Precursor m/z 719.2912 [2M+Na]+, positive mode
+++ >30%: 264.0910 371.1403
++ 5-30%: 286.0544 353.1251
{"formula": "C18H24N2O3S", "fragments": "371.1403 C18H24N2NaO3S+", "rdbe": "8", "instrument": "Bruker timsTOF Pro 2", "collision_energy": "60 eV", "ccs": "254.5"}
